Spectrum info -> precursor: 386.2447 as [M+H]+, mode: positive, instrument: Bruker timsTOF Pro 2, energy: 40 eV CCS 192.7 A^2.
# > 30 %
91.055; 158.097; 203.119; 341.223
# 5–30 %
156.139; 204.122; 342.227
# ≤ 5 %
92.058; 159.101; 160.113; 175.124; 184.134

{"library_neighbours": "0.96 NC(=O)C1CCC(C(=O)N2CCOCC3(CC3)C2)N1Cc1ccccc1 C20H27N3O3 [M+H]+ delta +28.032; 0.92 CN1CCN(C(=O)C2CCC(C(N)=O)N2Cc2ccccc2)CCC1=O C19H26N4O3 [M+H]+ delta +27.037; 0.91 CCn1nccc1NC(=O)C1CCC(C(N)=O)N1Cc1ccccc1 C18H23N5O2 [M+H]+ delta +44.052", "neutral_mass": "385.2365", "formula": "C22H31N3O3", "fragments": "341.223 C21H29N2O2+; 203.119 C12H15N2O+; 160.113 C11H14N+; 158.097 C11H12N+; 156.139 C9H18NO+; 91.055 C7H7+", "smiles": "NC(=O)C1CCC(C(=O)N2CCC3(CCCCO3)CC2)N1Cc1ccccc1", "name": "rac-(2R,5S)-1-benzyl-5-{1-oxa-9-azaspiro[5.5]undecane-9-carbonyl}pyrrolidine-2-carboxamide"}
